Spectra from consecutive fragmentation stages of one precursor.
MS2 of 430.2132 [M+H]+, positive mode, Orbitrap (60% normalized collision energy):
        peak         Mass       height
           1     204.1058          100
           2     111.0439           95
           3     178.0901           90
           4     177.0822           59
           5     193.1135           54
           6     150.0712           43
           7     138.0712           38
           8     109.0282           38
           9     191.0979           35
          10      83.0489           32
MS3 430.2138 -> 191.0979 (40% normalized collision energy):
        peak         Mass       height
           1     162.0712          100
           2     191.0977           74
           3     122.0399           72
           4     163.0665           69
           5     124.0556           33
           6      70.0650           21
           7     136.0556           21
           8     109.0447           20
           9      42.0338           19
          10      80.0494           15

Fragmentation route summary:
C23H29FN3O4+ -(C12H17NO4)-> C11H12FN2+
1. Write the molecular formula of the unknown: C23H28FN3O4
2. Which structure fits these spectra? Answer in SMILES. O=C(COc1coc(CN2CCN(c3ccccc3F)CC2)cc1=O)NC1CCCC1
